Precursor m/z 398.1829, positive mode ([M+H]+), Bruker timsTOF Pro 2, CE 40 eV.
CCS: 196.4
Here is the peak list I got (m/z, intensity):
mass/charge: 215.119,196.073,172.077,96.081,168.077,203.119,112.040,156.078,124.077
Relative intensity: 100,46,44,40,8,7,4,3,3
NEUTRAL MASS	397.1750
PRECURSOR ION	C20H24N5O4+
FORMULA	C20H23N5O4
GROUPS	amide, methoxy, tertiary amine, benzene ring, piperidine, pyrimidine
SMILES	COc1cc(OC)nc(NC(=O)CN2CCC(c3nc4ccccc4o3)CC2)n1
